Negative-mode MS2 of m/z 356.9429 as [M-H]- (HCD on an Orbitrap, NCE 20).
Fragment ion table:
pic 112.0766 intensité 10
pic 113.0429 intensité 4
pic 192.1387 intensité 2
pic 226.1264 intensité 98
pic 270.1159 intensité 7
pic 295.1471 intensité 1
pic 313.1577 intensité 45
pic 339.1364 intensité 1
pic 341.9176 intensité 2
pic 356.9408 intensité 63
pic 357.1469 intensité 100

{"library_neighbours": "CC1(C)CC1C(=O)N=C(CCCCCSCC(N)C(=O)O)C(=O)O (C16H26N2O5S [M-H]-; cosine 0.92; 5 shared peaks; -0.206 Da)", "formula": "C14H9Cl3N2OS", "precursor_ion": "C14H8Cl3N2OS-"}
